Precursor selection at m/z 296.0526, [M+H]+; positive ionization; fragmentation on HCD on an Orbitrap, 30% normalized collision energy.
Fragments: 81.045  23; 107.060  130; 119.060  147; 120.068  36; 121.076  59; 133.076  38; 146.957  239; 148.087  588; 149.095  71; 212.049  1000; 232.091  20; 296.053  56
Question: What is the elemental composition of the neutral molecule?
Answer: C12H13N3O2S2
Question: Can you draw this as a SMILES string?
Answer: O=S(=O)(c1cccs1)N1CCC(c2cnccn2)C1
